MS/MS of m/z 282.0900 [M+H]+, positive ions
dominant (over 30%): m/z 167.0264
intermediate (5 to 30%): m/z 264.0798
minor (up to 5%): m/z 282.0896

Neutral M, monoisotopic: 281.0819
Possible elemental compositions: C15H11F4N (-0.1 ppm), C14H16ClNO3 (+3.0 ppm), C9H16ClF4NO2 (+7.7 ppm), C9H13F6NO2 (-8.3 ppm); 34 CHNOPSFCl formulas within 10 ppm
What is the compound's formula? C14H16ClNO3
Note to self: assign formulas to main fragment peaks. 264.0798 C14H15ClNO2+, 167.0264 C9H8ClO+
Predicted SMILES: Clc1cc(C)c(C)cc1C(=O)NC1CC(C(=O)O)C1
Which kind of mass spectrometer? Bruker timsTOF Pro 2
Which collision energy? 20 eV
